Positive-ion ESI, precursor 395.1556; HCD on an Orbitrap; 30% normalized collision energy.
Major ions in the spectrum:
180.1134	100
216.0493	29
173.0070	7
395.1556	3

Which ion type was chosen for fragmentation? [M+H]+. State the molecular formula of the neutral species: C18H23FN4O3S. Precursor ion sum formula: C18H24FN4O3S+. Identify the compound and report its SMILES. Cc1cc(S(=O)(=O)NCCOc2cc(N3CCCCC3)ncn2)ccc1F.
